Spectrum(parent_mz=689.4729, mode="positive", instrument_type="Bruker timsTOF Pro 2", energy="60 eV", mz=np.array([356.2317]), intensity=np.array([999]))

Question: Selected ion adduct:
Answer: [2M+Na]+
Question: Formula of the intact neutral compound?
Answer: C19H31N3O2
